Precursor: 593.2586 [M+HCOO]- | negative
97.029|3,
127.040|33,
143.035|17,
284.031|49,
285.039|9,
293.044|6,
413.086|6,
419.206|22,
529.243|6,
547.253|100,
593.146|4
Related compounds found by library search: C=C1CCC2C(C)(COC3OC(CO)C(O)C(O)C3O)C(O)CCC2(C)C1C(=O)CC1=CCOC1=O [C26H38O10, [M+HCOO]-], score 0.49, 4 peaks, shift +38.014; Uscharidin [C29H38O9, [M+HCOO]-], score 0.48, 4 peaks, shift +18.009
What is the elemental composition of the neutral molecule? C29H40O10
Which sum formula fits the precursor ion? C30H41O12-
Chemical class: Steroid lactones
Structural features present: lactone, aldehyde, alcohol, steroid-type tetracycle
SMILES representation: CC1CC(O)C2(O)OC3CC4(C=O)C(CCC5C4CCC4(C)C(O)(C6=CC(=O)OC6)CCC54O)CC3OC2O1
Instrument: Orbitrap ID-X
Collision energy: NCE 30%
